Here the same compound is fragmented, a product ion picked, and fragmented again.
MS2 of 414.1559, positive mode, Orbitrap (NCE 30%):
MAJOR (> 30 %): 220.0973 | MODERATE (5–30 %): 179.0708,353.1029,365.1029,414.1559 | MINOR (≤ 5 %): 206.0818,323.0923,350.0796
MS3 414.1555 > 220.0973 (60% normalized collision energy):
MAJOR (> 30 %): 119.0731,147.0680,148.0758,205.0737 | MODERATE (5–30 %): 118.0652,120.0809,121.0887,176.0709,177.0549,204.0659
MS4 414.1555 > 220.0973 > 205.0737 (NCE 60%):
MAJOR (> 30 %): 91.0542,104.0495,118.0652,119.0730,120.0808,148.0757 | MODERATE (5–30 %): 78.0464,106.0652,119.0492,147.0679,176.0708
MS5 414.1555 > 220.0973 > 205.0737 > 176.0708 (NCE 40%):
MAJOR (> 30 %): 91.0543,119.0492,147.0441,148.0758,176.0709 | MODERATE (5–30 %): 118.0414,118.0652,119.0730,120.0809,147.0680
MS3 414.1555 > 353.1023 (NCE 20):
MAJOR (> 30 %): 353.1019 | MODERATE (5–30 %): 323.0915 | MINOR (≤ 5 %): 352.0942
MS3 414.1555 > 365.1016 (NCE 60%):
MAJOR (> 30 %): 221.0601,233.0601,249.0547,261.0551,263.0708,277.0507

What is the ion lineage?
C22H24NO7+ -(C10H10O4)-> C12H14NO3+ -(CH3)-> C11H11NO3+ -(CHO)-> C10H10NO2+
C22H24NO7+ -(C2H7NO)-> C20H17O6+
C22H24NO7+ -(CH7NO)-> C21H17O6+
Adduct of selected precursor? [M+H]+
Neutral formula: C22H23NO7
Class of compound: Phthalide isoquinolines
Structure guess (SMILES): O=C1OC(C2c3c(cc4c(c3OC)OCO4)CCN2C)c2ccc(OC)c(OC)c21
Name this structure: Gnoscopine
Organism(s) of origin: Papaver somniferum, Papaver rhoeas and others
